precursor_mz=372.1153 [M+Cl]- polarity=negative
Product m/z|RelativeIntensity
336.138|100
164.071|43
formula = C16H23N3O3S
precursor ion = C16H23ClN3O3S-
neutral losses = ClH (hydrogen chloride) to 336.138
smiles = CCOC(=O)c1ccc(NC(=S)NCCN2CCOCC2)cc1
instrument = Orbitrap ID-X
collision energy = 20% (normalized)
